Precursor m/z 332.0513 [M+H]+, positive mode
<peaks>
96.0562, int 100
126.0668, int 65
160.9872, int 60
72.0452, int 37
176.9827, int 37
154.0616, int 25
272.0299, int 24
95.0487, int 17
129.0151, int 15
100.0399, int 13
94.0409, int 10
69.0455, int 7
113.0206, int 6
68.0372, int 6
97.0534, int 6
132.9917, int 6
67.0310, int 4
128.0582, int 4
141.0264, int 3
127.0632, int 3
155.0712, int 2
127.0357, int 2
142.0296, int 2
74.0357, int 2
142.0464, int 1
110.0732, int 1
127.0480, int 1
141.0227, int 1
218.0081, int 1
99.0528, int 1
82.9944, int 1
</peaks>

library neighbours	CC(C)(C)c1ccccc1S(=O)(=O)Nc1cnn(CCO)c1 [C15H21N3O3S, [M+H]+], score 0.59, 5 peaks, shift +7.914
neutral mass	331.0438
formula	C12H11F2N3O4S
fragments	272.0299 C10H8F2N3O2S+; 176.9827 C6H3F2O2S+; 154.0616 C6H8N3O2+
groups	ester, methoxy, sulfonamide, benzene ring, pyrazole, aryl fluoride
name	methyl 2-[4-(2,4-difluorobenzenesulfonamido)-1H-pyrazol-1-yl]acetate
smiles	Fc1cc(F)ccc1S(=O)(=O)Nc1cnn(CC(=O)OC)c1
instrument	Bruker timsTOF Pro 2
collision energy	40 eV
ccs	170.9
